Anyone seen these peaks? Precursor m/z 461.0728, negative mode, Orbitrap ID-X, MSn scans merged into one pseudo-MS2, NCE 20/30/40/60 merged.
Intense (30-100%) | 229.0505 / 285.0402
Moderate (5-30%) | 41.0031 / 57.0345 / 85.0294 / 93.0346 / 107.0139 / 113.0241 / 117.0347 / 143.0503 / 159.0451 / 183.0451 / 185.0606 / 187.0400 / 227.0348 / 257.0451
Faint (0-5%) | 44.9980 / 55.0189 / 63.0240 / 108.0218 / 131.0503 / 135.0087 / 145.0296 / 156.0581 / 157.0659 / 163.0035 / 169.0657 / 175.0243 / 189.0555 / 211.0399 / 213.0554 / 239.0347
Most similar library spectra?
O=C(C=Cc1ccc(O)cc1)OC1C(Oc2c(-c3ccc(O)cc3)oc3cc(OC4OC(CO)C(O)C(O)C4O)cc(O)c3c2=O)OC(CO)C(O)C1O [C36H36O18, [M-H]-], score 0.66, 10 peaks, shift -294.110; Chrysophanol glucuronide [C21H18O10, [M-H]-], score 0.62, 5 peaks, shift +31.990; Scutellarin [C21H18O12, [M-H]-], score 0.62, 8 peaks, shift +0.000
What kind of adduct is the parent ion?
[M-H]-
Neutral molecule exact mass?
462.0798
Neutral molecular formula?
C21H18O12
Assigned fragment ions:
285.0402 C15H9O6-; 93.0346 C6H5O-; 85.0294 C4H5O2-
So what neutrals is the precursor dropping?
C6H8O6 (an anhydro-hexuronic acid) to 285.0402
So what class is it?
Phenylpropanoids and polyketides > Flavonoids
Present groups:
carboxylic acid; phenol; alcohol; glycoside; benzene ring
Give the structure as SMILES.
O=C(O)C1OC(Oc2c(-c3ccc(O)cc3)oc3cc(O)cc(O)c3c2=O)C(O)C(O)C1O
Name:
Kaempferol 3-O-glucuronide
Reported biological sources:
Centella asiatica, Phaseolus vulgaris, Foeniculum vulgare and 11 more
